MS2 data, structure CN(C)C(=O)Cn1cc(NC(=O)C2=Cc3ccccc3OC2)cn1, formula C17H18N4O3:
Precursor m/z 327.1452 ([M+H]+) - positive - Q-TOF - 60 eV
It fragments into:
197.071 | 11
182.060 | 4
181.076 | 2
170.061 | 6
169.076 | 3
161.057 | 2
159.045 | 37 = C10H7O2+
155.050 | 3
154.065 | 4
133.063 | 6
131.050 | 61 = C9H7O+
127.055 | 3 = C10H7+
122.035 | 6 = C5H4N3O+
115.055 | 100 = C9H7+
107.050 | 7 = C7H7O+
105.034 | 3 = C7H5O+
103.054 | 19 = C8H7+
89.039 | 9 = C7H5+
79.054 | 2 = C6H7+
77.039 | 17 = C6H5+
